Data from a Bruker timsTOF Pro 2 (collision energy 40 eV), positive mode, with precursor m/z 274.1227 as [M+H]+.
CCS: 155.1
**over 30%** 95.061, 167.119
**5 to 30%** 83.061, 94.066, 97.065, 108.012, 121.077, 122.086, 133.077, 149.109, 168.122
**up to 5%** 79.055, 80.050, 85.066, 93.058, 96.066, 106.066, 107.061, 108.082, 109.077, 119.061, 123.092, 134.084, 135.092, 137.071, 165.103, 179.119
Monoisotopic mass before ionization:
273.1147
Looking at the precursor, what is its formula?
C11H20N3O3S+
Formula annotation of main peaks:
167.119 C9H15N2O+, 97.065 C6H9O+, 95.061 C5H7N2+
What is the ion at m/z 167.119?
C9H15N2O+
Precursor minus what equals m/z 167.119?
C2H5NO2S
Which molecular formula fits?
C11H19N3O3S
How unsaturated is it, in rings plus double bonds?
4
What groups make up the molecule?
sulfonamide; pyrazole
Proposed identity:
N-{[(2R,3S)-2-(1-methyl-1H-pyrazol-5-yl)oxan-3-yl]methyl}methanesulfonamide
Putative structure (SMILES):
Cn1nccc1C1OCCCC1CNS(C)(=O)=O
